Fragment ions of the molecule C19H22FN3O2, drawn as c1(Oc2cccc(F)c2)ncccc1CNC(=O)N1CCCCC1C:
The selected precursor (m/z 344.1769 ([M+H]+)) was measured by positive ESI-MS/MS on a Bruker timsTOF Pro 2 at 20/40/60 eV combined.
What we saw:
83.086=5%[C6H11+] 98.097=9%[C6H12N+] 100.113=20%[C6H14N+] 126.092=67%[C7H12NO+] 127.055=6% 146.050=7% 147.061=11% 154.066=12% 174.072=27%[C11H9FN+] 182.061=4% 184.056=4%[C12H7FN+] 190.067=7%[C11H9FNO+] 201.059=8%[C12H8FNO+] 202.067=83%[C12H9FNO+] 245.073=40%[C13H10FN2O2+] 344.178=100%[C19H23FN3O2+]
CCS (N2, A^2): 184.4
